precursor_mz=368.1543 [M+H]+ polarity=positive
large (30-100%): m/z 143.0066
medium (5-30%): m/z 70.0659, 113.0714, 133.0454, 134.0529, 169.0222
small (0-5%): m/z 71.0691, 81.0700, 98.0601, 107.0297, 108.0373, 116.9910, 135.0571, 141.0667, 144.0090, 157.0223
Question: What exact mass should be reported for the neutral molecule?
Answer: 367.1463
Question: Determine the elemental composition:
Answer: C18H23ClFN3O2
Question: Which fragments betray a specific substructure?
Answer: 70.0659 = pyrrolinium (proline/pyrrolidine immonium)
Question: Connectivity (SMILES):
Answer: NC(=O)N1CCCC1C(=O)NCC1(c2cccc(Cl)c2F)CCCC1
Question: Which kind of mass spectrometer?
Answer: Bruker timsTOF Pro 2
Question: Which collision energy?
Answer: 60 eV
Question: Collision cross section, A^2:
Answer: 180.2
